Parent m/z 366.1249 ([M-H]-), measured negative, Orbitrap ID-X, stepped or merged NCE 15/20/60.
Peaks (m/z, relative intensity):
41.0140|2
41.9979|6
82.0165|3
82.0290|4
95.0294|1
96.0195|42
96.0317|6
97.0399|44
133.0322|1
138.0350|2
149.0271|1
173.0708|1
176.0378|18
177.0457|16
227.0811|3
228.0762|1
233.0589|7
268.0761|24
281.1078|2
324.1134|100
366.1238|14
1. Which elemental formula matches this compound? C20H18FN3O3
2. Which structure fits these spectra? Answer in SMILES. Cc1cc(NC(=O)C(Cc2ccccc2)NC(=O)c2ccc(F)cc2)no1
